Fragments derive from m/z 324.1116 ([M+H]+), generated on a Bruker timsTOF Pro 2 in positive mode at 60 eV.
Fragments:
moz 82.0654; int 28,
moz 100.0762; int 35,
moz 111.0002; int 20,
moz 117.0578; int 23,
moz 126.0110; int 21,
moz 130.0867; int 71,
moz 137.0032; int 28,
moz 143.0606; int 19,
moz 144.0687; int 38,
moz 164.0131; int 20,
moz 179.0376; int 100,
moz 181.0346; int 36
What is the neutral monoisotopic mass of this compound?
323.1037
Write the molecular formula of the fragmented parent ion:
C15H19ClN3O3+
Which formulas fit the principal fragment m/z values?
179.0376 C9H8ClN2+, 144.0687 C9H8N2+, 130.0867 C6H12NO2+, 100.0762 C5H10NO+, 82.0654 C5H8N+
Assignment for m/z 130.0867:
C6H12NO2+
Which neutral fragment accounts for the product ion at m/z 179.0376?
C6H11NO3
Which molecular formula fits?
C15H18ClN3O3
How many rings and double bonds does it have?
8
What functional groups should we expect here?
ester, alcohol, methoxy, tertiary amine, benzene ring, pyrrolidine, imidazole
Identify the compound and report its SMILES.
COC(=O)C1CC(O)CN1Cc1nc2cc(Cl)ccc2n1C
